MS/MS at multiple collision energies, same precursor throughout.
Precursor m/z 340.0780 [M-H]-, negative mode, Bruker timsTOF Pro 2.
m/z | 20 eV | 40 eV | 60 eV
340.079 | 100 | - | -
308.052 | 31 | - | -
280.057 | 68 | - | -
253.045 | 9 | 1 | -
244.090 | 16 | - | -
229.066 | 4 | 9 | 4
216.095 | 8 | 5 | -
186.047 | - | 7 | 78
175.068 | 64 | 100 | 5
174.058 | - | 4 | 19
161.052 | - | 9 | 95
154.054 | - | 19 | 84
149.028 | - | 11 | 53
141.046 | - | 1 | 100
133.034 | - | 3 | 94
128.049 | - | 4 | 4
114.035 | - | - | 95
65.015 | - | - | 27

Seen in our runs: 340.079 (C14H15FN3O4S-) tops the low-energy scan, 141.046 (C9H5N2-) tops the high-energy scan.
Identify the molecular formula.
C14H16FN3O4S
Output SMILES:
COC(=O)C(C)(C)NS(=O)(=O)c1ccc(-n2cccn2)c(F)c1
